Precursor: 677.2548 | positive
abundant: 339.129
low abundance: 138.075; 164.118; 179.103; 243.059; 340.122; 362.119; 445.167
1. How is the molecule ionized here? [2M+H]+
2. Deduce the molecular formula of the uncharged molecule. C12H20F2N4O3S
3. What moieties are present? alcohol; tertiary amine; sulfonamide; piperazine; imidazole
4. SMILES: Cc1nc(S(=O)(=O)N2CCN(CC(F)(F)CO)CC2)cn1C
5. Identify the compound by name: 3-{4-[(1,2-dimethyl-1H-imidazol-4-yl)sulfonyl]piperazin-1-yl}-2,2-difluoropropan-1-ol
6. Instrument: Bruker timsTOF Pro 2
7. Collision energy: 20/40/60 eV combined
